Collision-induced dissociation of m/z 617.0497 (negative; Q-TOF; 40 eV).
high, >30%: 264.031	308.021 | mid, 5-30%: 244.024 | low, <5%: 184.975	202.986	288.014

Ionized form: [2M-H]-
Elemental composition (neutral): C11H10F3NO4S
Annotate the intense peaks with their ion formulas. 264.031 C10H9F3NO2S-, 244.024 C10H8F2NO2S-
Structural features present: carboxylic acid, sulfonamide, benzene ring, pyrrolidine, aryl fluoride
Give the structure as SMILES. O=C(O)C1CCN(S(=O)(=O)c2ccc(F)c(F)c2F)C1
What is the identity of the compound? 1-(2,3,4-trifluorobenzenesulfonyl)pyrrolidine-3-carboxylic acid
